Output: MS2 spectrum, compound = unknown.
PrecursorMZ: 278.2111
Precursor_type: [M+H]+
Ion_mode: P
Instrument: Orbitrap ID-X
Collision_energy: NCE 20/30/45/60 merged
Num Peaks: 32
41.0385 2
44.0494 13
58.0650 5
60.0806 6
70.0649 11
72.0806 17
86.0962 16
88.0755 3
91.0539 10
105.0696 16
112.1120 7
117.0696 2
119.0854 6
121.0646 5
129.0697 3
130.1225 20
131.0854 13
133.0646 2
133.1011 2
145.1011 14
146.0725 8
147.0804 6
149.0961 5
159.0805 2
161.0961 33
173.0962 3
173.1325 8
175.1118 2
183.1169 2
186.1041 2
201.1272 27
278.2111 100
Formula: C17H27NO2
Name: Zenidolol
Smiles: Cc1ccc(OCC(O)C(C)NC(C)C)c2c1CCC2
